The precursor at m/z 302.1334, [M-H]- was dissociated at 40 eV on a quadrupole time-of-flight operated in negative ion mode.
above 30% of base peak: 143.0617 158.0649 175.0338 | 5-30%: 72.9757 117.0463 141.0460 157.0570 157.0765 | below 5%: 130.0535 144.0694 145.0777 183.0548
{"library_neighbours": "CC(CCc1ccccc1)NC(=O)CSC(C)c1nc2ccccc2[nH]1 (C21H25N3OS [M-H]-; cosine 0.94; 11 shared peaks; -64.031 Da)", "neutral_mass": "303.1405", "formula": "C16H21N3OS", "smiles": "CC(SCC(=O)NC1CCCC1)c1nc2ccccc2[nH]1"}
